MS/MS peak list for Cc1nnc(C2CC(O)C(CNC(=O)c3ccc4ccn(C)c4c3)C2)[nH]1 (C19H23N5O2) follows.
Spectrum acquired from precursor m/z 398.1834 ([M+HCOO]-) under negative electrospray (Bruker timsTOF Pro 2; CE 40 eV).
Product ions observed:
m/z 146.072 (3) "C8H8N3-";
m/z 148.088 (16) "C8H10N3-";
m/z 150.104 (5) "C8H12N3-";
m/z 160.088 (24) "C9H10N3-";
m/z 173.072 (52) "C10H9N2O-";
m/z 176.083 (64) "C9H10N3O-";
m/z 178.099 (31) "C9H12N3O-";
m/z 334.167 (100) "C19H20N5O-";
m/z 335.175 (3);
m/z 352.177 (67) "C19H22N5O2-"
CCS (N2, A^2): 196.1
